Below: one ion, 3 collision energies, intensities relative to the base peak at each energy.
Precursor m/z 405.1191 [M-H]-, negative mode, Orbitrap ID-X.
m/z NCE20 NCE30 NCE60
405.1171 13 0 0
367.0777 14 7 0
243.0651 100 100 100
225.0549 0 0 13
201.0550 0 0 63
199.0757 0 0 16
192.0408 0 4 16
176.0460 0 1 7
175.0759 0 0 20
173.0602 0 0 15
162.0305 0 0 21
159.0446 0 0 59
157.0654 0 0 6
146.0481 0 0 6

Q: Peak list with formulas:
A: 243.0651 C14H11O4-, 225.0549 C14H9O3-, 201.0550 C12H9O3-, 199.0757 C13H11O2-, 173.0602 C11H9O2-, 159.0446 C10H7O2-
Q: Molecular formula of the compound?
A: C20H22O9
Q: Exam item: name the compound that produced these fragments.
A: Astringin
Q: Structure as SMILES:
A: OCC1OC(Oc2cc(O)cc(C=Cc3ccc(O)c(O)c3)c2)C(O)C(O)C1O
